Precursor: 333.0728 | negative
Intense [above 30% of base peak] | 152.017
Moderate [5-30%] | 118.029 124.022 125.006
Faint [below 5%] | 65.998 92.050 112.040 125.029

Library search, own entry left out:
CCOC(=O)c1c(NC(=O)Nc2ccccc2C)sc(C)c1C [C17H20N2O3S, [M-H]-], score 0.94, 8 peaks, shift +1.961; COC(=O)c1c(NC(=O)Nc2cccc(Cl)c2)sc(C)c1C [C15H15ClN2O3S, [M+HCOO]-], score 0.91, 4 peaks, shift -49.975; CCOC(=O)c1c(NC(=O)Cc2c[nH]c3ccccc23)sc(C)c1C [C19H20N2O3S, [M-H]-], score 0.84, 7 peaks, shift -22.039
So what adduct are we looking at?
[M-H]-
Neutral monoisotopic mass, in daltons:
334.0810
Possible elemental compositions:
C13H14ClF3N4O (-2.2 ppm), C16H18N2O2S2 (-2.7 ppm), C16H15FN2O3S (+4.0 ppm); 47 CHNOPSFCl formulas within 5 ppm
What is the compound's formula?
C16H18N2O2S2
Major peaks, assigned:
152.017 C7H6NOS-, 125.006 C6H5OS-, 124.022 C6H6NS-
Identify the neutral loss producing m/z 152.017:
C9H11NOS
Annotated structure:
CCOC(=O)c1c(NC(=S)Nc2ccccc2)sc(C)c1C
Instrument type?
Orbitrap ID-X
Energy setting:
60% (normalized)
